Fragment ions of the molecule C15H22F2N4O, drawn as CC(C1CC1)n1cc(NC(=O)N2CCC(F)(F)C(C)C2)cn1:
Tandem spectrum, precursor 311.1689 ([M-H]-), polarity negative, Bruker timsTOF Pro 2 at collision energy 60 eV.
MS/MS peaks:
MZ | Relative intensity | Annotation
:--- | :--- | :---
81.0328 | 12 | C5H5O-
92.0250 | 8 | C4H2N3-
92.0504 | 8 | C6H6N-
94.0665 | 20 | C6H8N-
107.0123 | 18 | C4HN3O-
108.0203 | 100 | C4H2N3O-
120.0457 | 6 | C7H6NO-
131.0622 | 2 | C5H8FN2O-
158.0717 | 5 | C9H8N3-
178.0785 | 8 | 
198.0841 | 17 | 
198.0926 | 2 | 
198.1018 | 2 | 
